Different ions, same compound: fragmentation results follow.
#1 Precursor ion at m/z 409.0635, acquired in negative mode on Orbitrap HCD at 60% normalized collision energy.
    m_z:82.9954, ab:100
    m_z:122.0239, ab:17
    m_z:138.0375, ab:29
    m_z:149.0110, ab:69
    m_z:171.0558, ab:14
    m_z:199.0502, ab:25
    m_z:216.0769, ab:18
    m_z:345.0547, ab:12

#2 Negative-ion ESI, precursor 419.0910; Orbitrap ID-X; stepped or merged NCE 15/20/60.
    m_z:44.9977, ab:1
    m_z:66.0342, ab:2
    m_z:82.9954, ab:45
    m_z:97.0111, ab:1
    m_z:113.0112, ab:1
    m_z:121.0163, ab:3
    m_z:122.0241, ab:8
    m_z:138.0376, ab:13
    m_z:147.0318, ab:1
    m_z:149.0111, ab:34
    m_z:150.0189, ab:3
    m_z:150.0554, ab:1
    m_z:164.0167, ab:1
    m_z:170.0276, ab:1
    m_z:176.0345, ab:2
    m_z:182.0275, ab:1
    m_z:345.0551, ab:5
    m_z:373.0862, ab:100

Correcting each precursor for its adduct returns 374.0941 from 409.0635 as [M+Cl]-; 374.0928 from 419.0910 as [M+HCOO]-.
- what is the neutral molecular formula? C18H18N2O5S
- Annotate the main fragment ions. from the [M+HCOO]- precursor, 373.0862 C18H17N2O5S-, 149.0111 C7H3NO3-, 138.0376 C7H8NS-, 122.0241 C6H4NO2-, 82.9954 C4H3S-
- Enter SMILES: O=C(Nc1ccc2c(c1)OCCO2)C1COCC(=O)N1Cc1cccs1
